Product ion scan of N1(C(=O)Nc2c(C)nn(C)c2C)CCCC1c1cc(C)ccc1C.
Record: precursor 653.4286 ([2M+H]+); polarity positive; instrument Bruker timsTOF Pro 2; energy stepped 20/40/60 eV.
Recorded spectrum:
• 152.0825, int 30.9 "C7H10N3O+"
• 159.1174, int 10.1 "C12H15+"
• 176.1440, int 10.1 "C12H18N+"
• 327.2185, int 100.0 "C19H27N4O+"
CCS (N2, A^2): 264.2
